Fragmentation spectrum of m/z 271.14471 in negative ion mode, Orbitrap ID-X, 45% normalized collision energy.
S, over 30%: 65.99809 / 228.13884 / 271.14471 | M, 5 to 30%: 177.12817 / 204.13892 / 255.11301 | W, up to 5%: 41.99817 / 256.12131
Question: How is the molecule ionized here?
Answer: [M-H]-
Question: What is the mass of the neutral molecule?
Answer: 272.1525
Question: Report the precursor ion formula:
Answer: C16H19N2O2-
Question: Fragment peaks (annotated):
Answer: 255.11301 C15H15N2O2-; 228.13884 C15H18NO-; 204.13892 C13H18NO-; 177.12817 C12H17O-; 65.99809 C3NO-
Question: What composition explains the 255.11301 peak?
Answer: C15H15N2O2-
Question: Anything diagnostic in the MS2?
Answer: 41.99817 = cyanate
Question: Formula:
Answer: C16H20N2O2
Question: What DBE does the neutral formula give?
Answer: 8
Question: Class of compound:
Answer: Cinnamic acids and derivatives / Hydroxycinnamic acids and derivatives
Question: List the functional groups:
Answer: amide; phenol; nitrile; benzene ring
Question: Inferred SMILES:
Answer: CC(C)c1cc(C=C(C#N)C(N)=O)cc(C(C)C)c1O
